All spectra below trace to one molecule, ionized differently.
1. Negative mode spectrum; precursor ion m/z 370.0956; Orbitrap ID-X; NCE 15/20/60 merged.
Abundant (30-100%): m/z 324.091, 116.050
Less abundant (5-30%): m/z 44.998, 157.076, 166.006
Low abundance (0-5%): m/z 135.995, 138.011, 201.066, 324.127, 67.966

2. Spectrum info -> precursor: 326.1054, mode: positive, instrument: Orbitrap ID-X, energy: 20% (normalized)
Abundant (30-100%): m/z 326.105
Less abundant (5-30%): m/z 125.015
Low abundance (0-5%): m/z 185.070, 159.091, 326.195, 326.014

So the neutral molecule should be 325.0974 from 370.0956 as [M+HCOO]-, 325.0981 from 326.1054 as [M+H]+.
Question: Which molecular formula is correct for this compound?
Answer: C18H16ClN3O
Question: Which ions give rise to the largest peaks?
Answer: from the [M+HCOO]- precursor, 324.091 C18H15ClN3O-, 166.006 C8H5ClNO-, 157.076 C10H9N2-, 116.050 C8H6N-
Question: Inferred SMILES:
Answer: Cc1cc(C(=O)NCc2ccc(Cl)cc2)n(-c2ccccc2)n1
Question: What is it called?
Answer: N-[(4-CHLOROPHENYL)METHYL]-3-METHYL-1-PHENYL-1H-PYRAZOLE-5-CARBOXAMIDE
